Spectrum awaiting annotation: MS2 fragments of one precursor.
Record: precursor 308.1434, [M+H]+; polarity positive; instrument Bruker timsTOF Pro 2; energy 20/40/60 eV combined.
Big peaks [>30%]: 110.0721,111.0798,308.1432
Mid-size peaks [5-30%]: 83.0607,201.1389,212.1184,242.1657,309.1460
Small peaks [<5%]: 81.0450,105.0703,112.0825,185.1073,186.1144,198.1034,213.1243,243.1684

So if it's [M+H]+, the molecule itself is 308.1434 - 1.0073 = 307.1361 Da.
Got 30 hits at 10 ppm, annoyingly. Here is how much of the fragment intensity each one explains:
C12H22FN3O3S -1.5 ppm, 88%
C15H21N3O2S +2.2 ppm, 88%
C10H19F2N7S -9.6 ppm, 88%
The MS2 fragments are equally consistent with C15H21N3O2S and with C10H19F2N7S; C15H21N3O2S is the formula (+2.2 ppm, RDBE 7).
Product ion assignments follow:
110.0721 C5H8N3+, loss of C10H14O2S
83.0607 C4H7N2+, loss of C11H15NO2S
81.0450 C4H5N2+, loss of C11H17NO2S
The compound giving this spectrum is N-(1,5-dimethyl-1H-pyrazol-3-yl)-3,4-diethylbenzene-1-sulfonamide, C15H21N3O2S, SMILES c1(NS(=O)(=O)c2ccc(CC)c(CC)c2)cc(C)n(C)n1.
